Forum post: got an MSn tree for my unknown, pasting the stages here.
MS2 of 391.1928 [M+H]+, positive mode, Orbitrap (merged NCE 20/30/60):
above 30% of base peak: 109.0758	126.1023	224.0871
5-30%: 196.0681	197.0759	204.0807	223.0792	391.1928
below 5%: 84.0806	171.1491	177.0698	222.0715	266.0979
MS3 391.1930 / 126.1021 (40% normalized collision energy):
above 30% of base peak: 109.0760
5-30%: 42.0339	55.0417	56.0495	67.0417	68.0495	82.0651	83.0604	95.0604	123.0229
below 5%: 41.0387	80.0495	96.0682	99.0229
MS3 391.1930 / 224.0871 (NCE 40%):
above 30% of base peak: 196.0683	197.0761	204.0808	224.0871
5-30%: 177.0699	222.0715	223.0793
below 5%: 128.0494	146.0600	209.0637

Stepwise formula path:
C23H24FN4O+, minus C17H12FNO gives C6H12N3+
C23H24FN4O+, minus C8H13N3O gives C15H11FN+
formula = C23H23FN4O
smiles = Cn1cc(CCNC(=O)CCc2c(-c3ccccc3)[nH]c3ccc(F)cc23)cn1
